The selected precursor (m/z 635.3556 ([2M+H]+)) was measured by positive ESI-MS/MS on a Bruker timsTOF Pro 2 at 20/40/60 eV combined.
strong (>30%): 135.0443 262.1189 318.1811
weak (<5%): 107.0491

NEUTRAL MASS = 317.1739
FORMULA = C17H23N3O3
SMILES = CCCc1nnc(NCc2ccc(C(=O)OC(C)(C)C)cc2)o1
